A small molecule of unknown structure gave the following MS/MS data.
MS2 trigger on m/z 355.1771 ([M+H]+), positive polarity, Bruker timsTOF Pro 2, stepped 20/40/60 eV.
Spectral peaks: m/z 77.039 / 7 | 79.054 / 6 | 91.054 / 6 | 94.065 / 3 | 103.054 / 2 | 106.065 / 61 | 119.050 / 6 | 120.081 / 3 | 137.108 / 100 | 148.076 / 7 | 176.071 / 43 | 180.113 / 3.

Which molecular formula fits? C19H22N4O3. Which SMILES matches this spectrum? Cc1ccc(CN(C)C(=O)NC(C)c2ccc3c(c2)NC(=O)CO3)nc1.
